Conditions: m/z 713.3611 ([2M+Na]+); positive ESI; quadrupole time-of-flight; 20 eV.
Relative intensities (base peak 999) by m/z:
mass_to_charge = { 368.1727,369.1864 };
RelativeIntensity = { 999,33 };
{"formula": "C19H24FN3O2"}
